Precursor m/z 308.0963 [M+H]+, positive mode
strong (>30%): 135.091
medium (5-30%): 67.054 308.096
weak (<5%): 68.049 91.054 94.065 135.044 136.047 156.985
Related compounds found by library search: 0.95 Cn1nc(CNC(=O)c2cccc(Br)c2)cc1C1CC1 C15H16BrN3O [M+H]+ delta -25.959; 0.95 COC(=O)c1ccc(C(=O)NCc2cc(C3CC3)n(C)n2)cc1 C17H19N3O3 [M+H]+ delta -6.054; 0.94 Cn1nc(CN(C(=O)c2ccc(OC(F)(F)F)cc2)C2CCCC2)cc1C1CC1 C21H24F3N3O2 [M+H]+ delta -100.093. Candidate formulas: C8H14F5N5S (+0.1 ppm), C12H18FNO5S (+0.2 ppm), C15H15ClFN3O (+0.8 ppm), C13H14FN5OS (-4.2 ppm); 23 CHNOPSFCl formulas within 5 ppm. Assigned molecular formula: C15H15ClFN3O. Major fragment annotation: 135.091 C8H11N2+. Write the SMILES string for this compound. C1(c2cc(CNC(=O)c3c(F)cccc3Cl)nn2C)CC1. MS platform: Orbitrap ID-X. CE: stepped or merged NCE 20/30/60.
